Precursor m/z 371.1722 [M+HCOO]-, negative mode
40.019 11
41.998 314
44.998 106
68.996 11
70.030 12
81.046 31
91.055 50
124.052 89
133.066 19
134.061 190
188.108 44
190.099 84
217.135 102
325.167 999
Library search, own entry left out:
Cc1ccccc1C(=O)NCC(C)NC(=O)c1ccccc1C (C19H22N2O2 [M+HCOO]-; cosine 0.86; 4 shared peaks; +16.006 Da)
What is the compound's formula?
C18H22N4O2
Fragment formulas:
325.167 C18H21N4O2-, 217.135 C13H17N2O-, 190.099 C10H12N3O-, 188.108 C12H14NO-, 134.061 C8H8NO-, 124.052 C5H6N3O-, 91.055 C7H7-, 41.998 CNO-
List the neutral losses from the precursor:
CH2O2 (formic acid from the adduct) to 325.167
Informative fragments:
41.998 = cyanate
What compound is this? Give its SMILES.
Cc1cc(C(=O)N2CCC(NC(=O)c3ccccc3C)CC2)n[nH]1
MS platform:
Orbitrap ID-X, MSn scans merged into one pseudo-MS2
Energy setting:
stepped or merged NCE 15/20/40/60
